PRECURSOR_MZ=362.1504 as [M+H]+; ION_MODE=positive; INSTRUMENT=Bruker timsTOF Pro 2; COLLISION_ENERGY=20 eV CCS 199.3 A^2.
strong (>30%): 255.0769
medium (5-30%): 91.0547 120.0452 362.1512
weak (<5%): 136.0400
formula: C21H19N3O3
smiles: Cc1cc(=O)[nH]cc1C(=O)Nc1ccc(C(=O)NCc2ccccc2)cc1
